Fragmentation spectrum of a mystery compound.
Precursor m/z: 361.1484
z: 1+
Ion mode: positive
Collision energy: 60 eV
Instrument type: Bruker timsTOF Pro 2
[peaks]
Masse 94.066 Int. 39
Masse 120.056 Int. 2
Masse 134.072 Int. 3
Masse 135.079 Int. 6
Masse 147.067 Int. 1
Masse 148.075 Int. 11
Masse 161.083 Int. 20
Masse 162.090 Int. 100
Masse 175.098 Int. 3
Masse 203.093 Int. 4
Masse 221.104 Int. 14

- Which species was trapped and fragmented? [M+H]+
- What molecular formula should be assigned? C18H18F2N4O2
- Best-matching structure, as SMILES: Cc1nc2ncnn2c(C)c1CCC(=O)OC(C)c1c(F)cccc1F
- Annotated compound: 1-(2,6-difluorophenyl)ethyl 3-{5,7-dimethyl-[1,2,4]triazolo[1,5-a]pyrimidin-6-yl}propanoate
